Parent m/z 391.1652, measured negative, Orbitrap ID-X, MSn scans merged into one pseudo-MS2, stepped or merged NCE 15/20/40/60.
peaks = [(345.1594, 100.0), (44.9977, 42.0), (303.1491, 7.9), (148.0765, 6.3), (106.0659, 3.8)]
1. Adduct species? [M+HCOO]-
2. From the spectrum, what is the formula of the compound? C22H22N2O2
3. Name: PLpro inhibitor
4. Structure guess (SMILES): CC(=O)Nc1ccc(C)c(C(=O)NC(C)c2cccc3ccccc23)c1
